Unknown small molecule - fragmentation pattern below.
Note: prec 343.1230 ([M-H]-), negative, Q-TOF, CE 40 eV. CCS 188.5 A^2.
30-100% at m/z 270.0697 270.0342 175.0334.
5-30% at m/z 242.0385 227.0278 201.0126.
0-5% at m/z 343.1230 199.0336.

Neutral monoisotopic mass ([M-H]-): 343.1230 + 1.0073 = 344.1303 Da
Elemental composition C17H20N4O2S (-1.2 ppm, RDBE 10), picked from 72 formulas within 10 ppm.
Explained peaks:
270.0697 C14H12N3OS-, loss of C3H7NO
270.0342 C13H8N3O2S-, loss of C4H11N
227.0278 C12H7N2OS-, loss of C5H12N2O
201.0126 C10H5N2OS-, loss of C7H14N2O
175.0334 C9H7N2S-, loss of C8H12N2O2
Cleavage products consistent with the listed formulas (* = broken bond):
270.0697 *C1CCCN1C(=O)Nc1cc(-c2ccccc2)ns1
201.0126 *C(=O)Nc1cc(-c2ccccc2)ns1
175.0334 *Nc1cc(-c2ccccc2)ns1
Result: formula C17H20N4O2S, SMILES c1cccc(-c2cc(NC(=O)N3CCCC3C(=O)N(C)C)sn2)c1
